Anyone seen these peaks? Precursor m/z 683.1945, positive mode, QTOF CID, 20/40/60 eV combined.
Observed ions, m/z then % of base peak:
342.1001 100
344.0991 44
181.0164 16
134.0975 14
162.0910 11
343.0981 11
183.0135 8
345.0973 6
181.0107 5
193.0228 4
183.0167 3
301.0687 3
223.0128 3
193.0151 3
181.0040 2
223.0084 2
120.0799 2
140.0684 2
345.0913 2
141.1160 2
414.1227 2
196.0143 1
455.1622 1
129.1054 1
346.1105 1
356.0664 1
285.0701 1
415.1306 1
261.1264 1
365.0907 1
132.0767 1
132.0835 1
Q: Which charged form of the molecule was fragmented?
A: [2M+H]+
Q: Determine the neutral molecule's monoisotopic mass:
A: 341.0931
Q: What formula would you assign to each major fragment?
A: 342.1001 C18H17ClN3O2+, 181.0164 C8H6ClN2O+, 134.0975 C9H12N+
Q: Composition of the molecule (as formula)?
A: C18H16ClN3O2
Q: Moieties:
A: amide, benzene ring, pyrimidine, aryl chloride
Q: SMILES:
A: Cc1ccc(C)c(NC(=O)Cn2cnc3cc(Cl)ccc3c2=O)c1
